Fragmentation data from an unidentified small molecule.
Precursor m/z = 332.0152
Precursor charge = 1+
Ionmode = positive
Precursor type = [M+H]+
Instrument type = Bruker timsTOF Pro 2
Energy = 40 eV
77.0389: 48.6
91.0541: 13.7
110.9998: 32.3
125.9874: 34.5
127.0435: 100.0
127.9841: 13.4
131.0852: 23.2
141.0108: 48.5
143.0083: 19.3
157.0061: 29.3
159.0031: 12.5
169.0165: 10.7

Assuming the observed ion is [M+H]+, M is 332.0152 - 1.0073 = 331.0079 Da.
Elemental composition C13H11ClFNO4S (-0.6 ppm, RDBE 8), picked from 88 formulas within 10 ppm.
MS2 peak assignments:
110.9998 C6H4Cl+, loss of C7H8FNO4S
91.0541 C7H7+, loss of C6H5ClFNO4S
77.0389 C6H5+, loss of C7H7ClFNO4S; phenyl
Structure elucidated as COc1ccc(S(=O)(=O)Nc2c(O)cccc2F)cc1Cl; its formula is C13H11ClFNO4S.
